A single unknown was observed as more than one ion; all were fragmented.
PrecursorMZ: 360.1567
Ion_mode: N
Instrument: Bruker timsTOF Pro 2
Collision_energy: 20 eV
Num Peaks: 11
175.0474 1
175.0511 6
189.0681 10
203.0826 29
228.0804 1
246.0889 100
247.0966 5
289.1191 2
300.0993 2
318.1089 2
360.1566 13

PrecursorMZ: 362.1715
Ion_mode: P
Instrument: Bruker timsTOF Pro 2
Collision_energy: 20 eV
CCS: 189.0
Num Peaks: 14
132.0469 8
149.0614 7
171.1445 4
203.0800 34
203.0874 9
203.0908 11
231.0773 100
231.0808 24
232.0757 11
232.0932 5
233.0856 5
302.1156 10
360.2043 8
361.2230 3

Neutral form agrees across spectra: 361.1640 from 360.1567 as [M-H]-, 361.1642 from 362.1715 as [M+H]+.
Formula: C18H23N3O5
Fragments: from the [M-H]- precursor, 246.0889 C12H12N3O3-, 203.0826 C11H11N2O2-, 189.0681 C10H9N2O2-, 175.0511 C9H7N2O2-
Smiles: CCn1c(=O)c2ccccc2n(CC(=O)NCCC(=O)OC(C)C)c1=O
